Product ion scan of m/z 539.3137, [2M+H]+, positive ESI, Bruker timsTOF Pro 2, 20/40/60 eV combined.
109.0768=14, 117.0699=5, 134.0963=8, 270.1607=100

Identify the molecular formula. C16H19N3O. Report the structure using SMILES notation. Cc1n[nH]c(C)c1CC(=O)N1Cc2ccccc2C1C.
